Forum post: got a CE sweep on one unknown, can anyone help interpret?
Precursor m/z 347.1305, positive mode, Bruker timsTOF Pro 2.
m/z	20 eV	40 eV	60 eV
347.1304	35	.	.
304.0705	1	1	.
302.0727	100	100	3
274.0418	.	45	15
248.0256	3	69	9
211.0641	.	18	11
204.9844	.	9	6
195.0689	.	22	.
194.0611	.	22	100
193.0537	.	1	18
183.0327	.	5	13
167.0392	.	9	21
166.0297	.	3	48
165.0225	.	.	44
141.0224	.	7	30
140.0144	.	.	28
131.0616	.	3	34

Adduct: [M+H]+
Fragments: 302.0727 C12H17ClN3O2S+; 274.0418 C10H13ClN3O2S+; 248.0256 C8H11ClN3O2S+
Formula: C14H23ClN4O2S
Smiles: CCNc1ncc(S(=O)(=O)N2CCCC(N(C)C)C2)cc1Cl
